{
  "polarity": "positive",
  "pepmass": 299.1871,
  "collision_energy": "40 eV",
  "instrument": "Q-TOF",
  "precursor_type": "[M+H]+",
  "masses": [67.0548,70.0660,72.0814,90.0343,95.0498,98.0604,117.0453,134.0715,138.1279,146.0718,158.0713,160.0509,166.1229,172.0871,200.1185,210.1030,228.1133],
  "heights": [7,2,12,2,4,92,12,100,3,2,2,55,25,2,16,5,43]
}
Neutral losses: C4H9N (pyrrolidine) to 228.1133. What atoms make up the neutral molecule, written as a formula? C17H22N4O. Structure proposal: N1(C(=O)C2CCC(Nc3cc(C#N)cc(C)n3)C2)CCCC1. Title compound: 2-methyl-6-{[(1S,3R)-3-(pyrrolidine-1-carbonyl)cyclopentyl]amino}pyridine-4-carbonitrile.
